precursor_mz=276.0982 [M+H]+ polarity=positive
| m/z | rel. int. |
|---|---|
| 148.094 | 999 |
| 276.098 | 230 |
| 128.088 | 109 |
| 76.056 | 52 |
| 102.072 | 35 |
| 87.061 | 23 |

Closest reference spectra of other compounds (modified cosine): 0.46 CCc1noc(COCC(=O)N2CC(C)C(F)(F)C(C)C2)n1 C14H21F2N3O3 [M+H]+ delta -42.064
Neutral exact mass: 275.0904
Formulas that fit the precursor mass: C11H15F2N3OS (+1.9 ppm), C16H12F3N (-4.6 ppm), C10H20ClF2NOS (-4.7 ppm), C8H13F4N3O3 (+5.9 ppm), C6H18FN5O2S2 (+8.5 ppm); 28 CHNOPSFCl formulas within 10 ppm
Formula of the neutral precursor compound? C11H15F2N3OS
Peak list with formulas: 148.094 C7H12F2N+, 128.088 C7H11FN+, 102.072 C5H9FN+
Total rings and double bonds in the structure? 5
Output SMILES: CC1CN(CC(=O)Nc2nccs2)CCC1(F)F
Which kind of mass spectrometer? Bruker timsTOF Pro 2
Collision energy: stepped 20/40/60 eV
CCS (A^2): 157.6
